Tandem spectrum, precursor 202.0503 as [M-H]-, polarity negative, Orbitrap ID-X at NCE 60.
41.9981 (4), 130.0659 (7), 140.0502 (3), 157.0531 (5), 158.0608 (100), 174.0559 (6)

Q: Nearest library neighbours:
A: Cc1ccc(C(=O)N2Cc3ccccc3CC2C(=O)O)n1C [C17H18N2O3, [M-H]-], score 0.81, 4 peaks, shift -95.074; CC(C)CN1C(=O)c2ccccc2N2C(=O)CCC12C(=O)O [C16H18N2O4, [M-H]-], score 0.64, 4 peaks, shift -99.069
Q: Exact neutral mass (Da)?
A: 203.0582
Q: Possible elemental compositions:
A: C6H10ClN5O (+0.9 ppm), C9H11F2NS (-2.2 ppm), C11H9NO3 (-3.3 ppm); 5 CHNOPSFCl formulas within 5 ppm
Q: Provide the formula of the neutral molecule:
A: C11H9NO3
Q: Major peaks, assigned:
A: 174.0559 C10H8NO2-; 158.0608 C10H8NO-; 157.0531 C10H7NO-; 130.0659 C9H8N-; 41.9981 CNO-
Q: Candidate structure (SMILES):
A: Cc1c(C(=O)O)[nH]c(=O)c2ccccc12
